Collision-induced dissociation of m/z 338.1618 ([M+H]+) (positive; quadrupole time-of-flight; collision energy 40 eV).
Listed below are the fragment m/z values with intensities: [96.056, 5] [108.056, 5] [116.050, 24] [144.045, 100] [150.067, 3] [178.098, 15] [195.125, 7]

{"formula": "C18H19N5O2", "smiles": "O=C(NC1CCOCC1Nc1ccncn1)c1cccc2[nH]ccc12"}
